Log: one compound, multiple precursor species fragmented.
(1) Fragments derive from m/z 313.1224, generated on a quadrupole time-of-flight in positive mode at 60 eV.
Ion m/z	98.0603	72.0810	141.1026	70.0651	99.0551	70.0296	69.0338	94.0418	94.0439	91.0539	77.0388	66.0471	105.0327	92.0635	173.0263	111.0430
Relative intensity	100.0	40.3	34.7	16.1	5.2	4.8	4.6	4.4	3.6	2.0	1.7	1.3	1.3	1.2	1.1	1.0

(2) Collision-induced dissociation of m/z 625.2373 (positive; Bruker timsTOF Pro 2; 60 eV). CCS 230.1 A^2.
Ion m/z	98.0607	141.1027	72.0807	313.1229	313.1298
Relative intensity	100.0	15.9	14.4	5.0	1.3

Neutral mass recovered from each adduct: 312.1151 from 313.1224 as [M+H]+, 312.1150 from 625.2373 as [2M+H]+.
Molecular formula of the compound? C14H20N2O4S
Assign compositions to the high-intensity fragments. from the [M+H]+ precursor, 141.1026 C7H13N2O+; 99.0551 C4H7N2O+; 98.0603 C5H8NO+; 72.0810 C4H10N+; 70.0651 C4H8N+
Top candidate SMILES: O=S(C)(=O)c1ccc(OCCNC(=O)N2CCCC2)cc1
